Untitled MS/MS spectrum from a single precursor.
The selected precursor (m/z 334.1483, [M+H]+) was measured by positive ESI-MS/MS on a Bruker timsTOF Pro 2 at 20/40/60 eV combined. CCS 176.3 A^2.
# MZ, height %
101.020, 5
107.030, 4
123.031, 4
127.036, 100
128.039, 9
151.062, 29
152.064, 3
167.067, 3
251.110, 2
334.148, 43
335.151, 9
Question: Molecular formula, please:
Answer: C16H17F2N5O
Question: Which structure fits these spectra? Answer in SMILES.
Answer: O=C(c1nc2n(n1)CCCN2)N(Cc1ccc(F)cc1F)C1CC1
Question: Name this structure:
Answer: N-cyclopropyl-N-[(2,4-difluorophenyl)methyl]-4H,5H,6H,7H-[1,2,4]triazolo[1,5-a]pyrimidine-2-carboxamide
